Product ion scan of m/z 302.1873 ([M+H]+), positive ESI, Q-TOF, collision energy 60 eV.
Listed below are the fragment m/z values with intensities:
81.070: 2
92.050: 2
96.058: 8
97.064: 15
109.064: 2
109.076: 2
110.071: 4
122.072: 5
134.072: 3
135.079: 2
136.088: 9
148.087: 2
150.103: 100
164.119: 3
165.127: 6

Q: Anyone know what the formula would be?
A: C17H23N3O2
Q: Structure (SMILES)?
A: CCOc1ccccc1OCc1nnc2n1CC(C)(C)CC2
